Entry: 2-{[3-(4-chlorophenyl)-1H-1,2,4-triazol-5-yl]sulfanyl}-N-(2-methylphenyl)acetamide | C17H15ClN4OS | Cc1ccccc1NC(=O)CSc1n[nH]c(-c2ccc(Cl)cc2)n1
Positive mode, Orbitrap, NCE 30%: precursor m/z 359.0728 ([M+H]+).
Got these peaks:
peaks = [(108.0807, 14.9, "C7H10N+"), (212.0046, 4.0, "C8H7ClN3S+"), (224.0046, 100.0, "C9H7ClN3S+"), (242.0152, 16.9), (251.9994, 90.8, "C10H7ClN3OS+"), (341.0621, 6.8, "C17H14ClN4S+"), (359.0723, 3.2, "C17H16ClN4OS+")]
